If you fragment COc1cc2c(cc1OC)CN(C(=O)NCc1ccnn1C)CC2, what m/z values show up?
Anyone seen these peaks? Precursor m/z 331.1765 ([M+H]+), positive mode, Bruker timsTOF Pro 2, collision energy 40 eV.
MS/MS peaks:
# ABUNDANT
138.0668 [C6H8N3O+] / 95.0606 [C5H7N2+] / 165.0917 [C10H13O2+]
# LESS ABUNDANT
220.0975 [C12H14NO3+] / 205.0740 / 189.0784 / 177.0872 / 83.0606 [C4H7N2+] / 150.0680 [C7H8N3O+] / 194.1176 [C11H16NO2+] / 147.0692 / 162.0916 [C10H12NO+]
# LOW ABUNDANCE
176.0707 [C10H10NO2+] / 192.1031 [C11H14NO2+] / 179.0949 / 151.0755 [C9H11O2+]
Ion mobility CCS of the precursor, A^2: 174.4
